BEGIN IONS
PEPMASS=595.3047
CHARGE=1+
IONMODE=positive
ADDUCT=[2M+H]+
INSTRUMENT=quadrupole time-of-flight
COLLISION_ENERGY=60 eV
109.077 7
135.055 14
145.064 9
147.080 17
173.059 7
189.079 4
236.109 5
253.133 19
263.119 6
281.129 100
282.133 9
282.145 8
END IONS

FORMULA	C17H19N3O2
FRAGMENTS	281.129 C17H17N2O2+, 263.119 C17H15N2O+, 236.109 C16H14NO+, 147.080 C10H11O+, 145.064 C10H9O+, 135.055 C7H7N2O+, 109.077 C6H9N2+
RDBE	10
SMILES	COc1cccc2c1CCC2(N)C(=O)NCc1cccnc1
